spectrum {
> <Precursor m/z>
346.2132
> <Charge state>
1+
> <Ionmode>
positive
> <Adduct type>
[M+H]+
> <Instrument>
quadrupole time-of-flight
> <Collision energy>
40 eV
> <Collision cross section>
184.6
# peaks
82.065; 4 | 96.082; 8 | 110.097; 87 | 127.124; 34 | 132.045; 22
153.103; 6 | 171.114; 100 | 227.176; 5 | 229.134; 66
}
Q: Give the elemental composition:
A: C19H27N3O3
Q: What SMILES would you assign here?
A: CC(C)(C)OC(=O)NCC1CCN(Cc2nc3ccccc3o2)CC1
